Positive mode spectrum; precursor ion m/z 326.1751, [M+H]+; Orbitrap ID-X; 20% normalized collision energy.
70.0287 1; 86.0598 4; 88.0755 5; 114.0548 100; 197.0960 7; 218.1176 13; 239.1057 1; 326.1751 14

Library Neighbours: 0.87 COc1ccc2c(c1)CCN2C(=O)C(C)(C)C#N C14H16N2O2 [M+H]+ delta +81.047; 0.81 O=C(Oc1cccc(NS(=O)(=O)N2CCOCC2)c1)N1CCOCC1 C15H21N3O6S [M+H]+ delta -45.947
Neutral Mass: 325.1678
Candidate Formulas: C20H23NO3 (+0.1 ppm), C13H23N7OS (-2.0 ppm), C15H26F3NOS (-2.8 ppm), C14H29Cl2N3O (-2.9 ppm); 16 CHNOPSFCl formulas within 5 ppm
Formula: C20H23NO3
Smiles: Cc1ccc(C(CC(=O)N2CCOCC2)c2ccccc2)c(O)c1
